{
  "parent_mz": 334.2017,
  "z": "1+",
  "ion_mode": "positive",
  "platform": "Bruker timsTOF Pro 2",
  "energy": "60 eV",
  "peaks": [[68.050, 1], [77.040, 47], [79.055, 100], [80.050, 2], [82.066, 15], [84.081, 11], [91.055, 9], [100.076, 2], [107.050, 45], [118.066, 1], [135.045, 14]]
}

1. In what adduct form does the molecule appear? [M+H]+
2. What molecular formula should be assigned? C19H27NO4
3. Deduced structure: O=C(O)C(c1ccccc1)N1CCC(OCC2CCCCO2)CC1
